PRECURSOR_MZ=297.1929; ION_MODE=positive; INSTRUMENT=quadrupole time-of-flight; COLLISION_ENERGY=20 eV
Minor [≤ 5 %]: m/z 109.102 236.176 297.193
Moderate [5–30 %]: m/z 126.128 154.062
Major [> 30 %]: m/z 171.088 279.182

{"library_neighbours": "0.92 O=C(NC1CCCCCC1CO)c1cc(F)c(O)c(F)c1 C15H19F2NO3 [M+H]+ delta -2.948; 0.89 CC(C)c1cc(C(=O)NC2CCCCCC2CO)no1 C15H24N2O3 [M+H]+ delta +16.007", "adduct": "[M+H]+", "neutral_mass": "296.1848", "formula": "C14H24N4O3", "precursor_ion": "C14H25N4O3+", "neutral_losses": "H2O (water) to 279.182", "smiles": "COc1cc(NC(=O)NCC2(O)CCC(C)CC2)nn1C", "name": "1-[(1-hydroxy-4-methylcyclohexyl)methyl]-3-(5-methoxy-1-methyl-1H-pyrazol-3-yl)urea"}
